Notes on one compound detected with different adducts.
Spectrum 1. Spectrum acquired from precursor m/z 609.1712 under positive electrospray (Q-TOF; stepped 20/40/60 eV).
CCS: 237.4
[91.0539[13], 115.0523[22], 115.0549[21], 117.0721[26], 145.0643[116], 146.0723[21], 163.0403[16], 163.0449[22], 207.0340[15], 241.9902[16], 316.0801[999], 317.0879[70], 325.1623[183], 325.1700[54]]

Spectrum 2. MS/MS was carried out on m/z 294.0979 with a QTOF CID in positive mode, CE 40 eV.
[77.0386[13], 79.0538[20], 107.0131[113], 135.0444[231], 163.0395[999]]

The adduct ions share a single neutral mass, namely 293.0910 from 609.1712 as [2M+Na]+, 293.0906 from 294.0979 as [M+H]+.
formula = C14H15NO6
fragments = from the [2M+Na]+ precursor, 316.0801 C14H15NNaO6+, 145.0643 C10H9O+
smiles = O=C(O)C1CN(C(=O)c2ccc3c(c2)OCCO3)CCO1
